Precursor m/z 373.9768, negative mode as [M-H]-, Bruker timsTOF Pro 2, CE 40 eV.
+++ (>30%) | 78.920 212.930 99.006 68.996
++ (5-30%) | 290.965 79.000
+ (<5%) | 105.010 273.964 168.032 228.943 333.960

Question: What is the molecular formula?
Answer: C13H9BrF3N3O2
Question: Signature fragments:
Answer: 78.920 = bromide
Question: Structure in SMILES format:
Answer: C(=O)(Nc1cc(Br)cnc1OCC(F)(F)F)c1ccncc1
